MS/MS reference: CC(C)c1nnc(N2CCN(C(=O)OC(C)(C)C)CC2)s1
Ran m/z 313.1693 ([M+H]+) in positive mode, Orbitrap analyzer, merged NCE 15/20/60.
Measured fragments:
Major, 30-100%: [213.117	257.106]
Moderate, 5-30%: [70.065	170.074	313.169]
Minor, 0-5%: [56.049	57.070	85.076	111.079	127.032	129.048	144.059	196.090]
